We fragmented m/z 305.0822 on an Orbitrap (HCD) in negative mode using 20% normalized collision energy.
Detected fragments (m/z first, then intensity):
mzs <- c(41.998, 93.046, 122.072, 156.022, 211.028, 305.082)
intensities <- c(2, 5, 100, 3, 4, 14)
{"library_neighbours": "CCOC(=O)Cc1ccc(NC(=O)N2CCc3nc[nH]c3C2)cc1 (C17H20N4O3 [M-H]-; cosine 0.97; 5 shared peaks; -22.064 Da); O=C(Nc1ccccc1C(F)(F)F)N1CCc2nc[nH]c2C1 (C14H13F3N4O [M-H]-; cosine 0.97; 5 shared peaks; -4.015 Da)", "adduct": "[M-H]-", "neutral_mass": "306.0884", "formula": "C14H15ClN4O2", "precursor_ion": "C14H14ClN4O2-", "diagnostic_ions": "41.998 = cyanate", "groups": "methoxy; urea; benzene ring; imidazole; aryl chloride", "smiles": "COc1ccc(Cl)cc1NC(=O)N1CCc2nc[nH]c2C1", "name": "N-(5-CHLORO-2-METHOXYPHENYL)-1H,4H,5H,6H,7H-IMIDAZO[4,5-C]PYRIDINE-5-CARBOXAMIDE"}
